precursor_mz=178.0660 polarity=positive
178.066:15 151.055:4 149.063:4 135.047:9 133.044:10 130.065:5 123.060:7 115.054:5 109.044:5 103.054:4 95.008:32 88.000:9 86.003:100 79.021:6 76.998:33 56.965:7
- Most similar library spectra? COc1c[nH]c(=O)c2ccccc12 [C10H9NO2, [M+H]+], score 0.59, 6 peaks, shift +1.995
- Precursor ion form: [M+H-H2O]+
- Formulas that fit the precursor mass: C10H10FNO2 (-1.4 ppm), C5H11ClFN5 (+3.0 ppm), C13H9NO (+4.5 ppm)
- Formula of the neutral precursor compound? C10H10FNO2
- What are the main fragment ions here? 135.047 C8H6FN+, 133.044 C9H6F+, 123.060 C8H8F+
- Which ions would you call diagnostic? 109.044 = fluorobenzyl
- Putative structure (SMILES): O=C(O)c1ccc(F)c2c1CNCC2
- Which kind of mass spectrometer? Orbitrap ID-X
- Which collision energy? NCE 45%
